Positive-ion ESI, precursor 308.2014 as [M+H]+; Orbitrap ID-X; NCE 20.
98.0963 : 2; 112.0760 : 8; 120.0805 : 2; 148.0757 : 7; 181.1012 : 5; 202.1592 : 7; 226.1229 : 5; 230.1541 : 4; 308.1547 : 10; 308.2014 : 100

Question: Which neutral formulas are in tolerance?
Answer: C13H27ClFN5 (+0.7 ppm), C21H25NO (+1.7 ppm), C11H26FN7S (-4.3 ppm); 6 CHNOPSFCl formulas within 5 ppm
Question: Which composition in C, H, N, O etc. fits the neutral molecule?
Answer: C21H25NO
Question: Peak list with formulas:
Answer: 202.1592 C14H20N+; 148.0757 C9H10NO+; 112.0760 C6H10NO+
Question: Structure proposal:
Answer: c1ccc(C(C)(C(=O)NC2CCCCC2)c2ccccc2)cc1
